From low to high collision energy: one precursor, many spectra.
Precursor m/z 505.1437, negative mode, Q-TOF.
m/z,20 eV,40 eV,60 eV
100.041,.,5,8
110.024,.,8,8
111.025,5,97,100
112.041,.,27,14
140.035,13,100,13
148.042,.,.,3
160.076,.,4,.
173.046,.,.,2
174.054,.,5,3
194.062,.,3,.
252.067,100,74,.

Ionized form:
[2M-H]-
Exercise: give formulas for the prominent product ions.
140.035 C6H6NO3-; 111.025 C6H4FO-
Elemental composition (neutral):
C12H12FNO4
Deduced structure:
c1(F)ccccc1OCC(=O)NC1(C(=O)O)CC1
Known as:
1-[2-(2-fluorophenoxy)acetamido]cyclopropane-1-carboxylic acid
